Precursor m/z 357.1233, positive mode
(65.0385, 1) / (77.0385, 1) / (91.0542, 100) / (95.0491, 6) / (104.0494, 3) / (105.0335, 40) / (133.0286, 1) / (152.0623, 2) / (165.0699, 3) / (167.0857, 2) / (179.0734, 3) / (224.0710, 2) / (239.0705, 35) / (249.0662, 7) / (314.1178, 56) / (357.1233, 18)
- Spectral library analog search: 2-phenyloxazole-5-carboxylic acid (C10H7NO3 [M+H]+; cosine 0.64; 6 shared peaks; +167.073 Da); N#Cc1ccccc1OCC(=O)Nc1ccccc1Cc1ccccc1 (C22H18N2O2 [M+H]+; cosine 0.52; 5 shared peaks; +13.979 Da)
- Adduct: [M+H]+
- Provide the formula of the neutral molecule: C22H16N2O3
- Main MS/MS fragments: 249.0662 C15H9N2O2+; 105.0335 C7H5O+; 95.0491 C6H7O+; 91.0542 C7H7+
- Canonical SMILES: O=C(OCc1ccccc1)c1cccc(-c2nnc(-c3ccccc3)o2)c1
- Which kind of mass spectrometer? Orbitrap ID-X
- Energy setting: NCE 45
